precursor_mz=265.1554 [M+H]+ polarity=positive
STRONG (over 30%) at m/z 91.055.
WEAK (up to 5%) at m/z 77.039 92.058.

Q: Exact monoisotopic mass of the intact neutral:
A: 264.1474
Q: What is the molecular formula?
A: C14H20N2O3
Q: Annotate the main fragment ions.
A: 91.055 C7H7+
Q: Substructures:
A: carboxylic acid, methoxy, tertiary amine, benzene ring, piperazine
Q: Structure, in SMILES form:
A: COc1ccccc1CN1CCN(CC(=O)O)CC1
Q: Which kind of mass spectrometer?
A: Bruker timsTOF Pro 2
Q: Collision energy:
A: 60 eV
Q: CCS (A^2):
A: 158.8
